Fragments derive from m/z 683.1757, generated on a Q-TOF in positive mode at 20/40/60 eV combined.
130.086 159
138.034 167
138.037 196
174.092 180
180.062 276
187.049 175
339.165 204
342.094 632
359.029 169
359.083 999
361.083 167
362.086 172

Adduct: [2M+H]+
Neutral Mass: 341.0846
Formula: C14H16FN3O4S
Groups: carboxylic acid, aniline nitrogen, sulfonamide, benzene ring, imidazole, aryl fluoride
Smiles: CC(C)Cn1cnc(S(=O)(=O)Nc2ccc(C(=O)O)cc2F)c1
Name: 3-fluoro-4-[1-(2-methylpropyl)-1H-imidazole-4-sulfonamido]benzoic acid
